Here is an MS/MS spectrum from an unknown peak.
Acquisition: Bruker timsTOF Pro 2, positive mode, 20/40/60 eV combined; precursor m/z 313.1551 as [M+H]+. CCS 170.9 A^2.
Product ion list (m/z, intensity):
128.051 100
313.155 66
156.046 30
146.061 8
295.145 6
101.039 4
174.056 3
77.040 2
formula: C18H20N2O3
smiles: c1nc(C(=O)N2CCCC(CCC(=O)O)C2)cc2ccccc12
